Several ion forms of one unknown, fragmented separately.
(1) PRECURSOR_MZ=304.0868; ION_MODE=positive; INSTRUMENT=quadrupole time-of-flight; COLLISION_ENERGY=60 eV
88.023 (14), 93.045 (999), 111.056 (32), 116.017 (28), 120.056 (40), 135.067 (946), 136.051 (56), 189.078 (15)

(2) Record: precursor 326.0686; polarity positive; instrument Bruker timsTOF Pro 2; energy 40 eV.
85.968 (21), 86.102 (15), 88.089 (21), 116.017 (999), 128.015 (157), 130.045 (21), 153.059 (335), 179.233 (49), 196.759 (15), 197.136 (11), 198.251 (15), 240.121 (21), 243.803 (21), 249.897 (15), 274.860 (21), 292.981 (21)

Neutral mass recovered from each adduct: 303.0795 from 304.0868 as [M+H]+; 303.0794 from 326.0686 as [M+Na]+.
Neutral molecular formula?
C13H13N5O2S
Formula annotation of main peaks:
from the [M+H]+ precursor, 135.067 C6H7N4+, 93.045 C5H5N2+
Identify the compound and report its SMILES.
Cc1cnc(-c2noc(CCn3c(C)csc3=O)n2)nc1
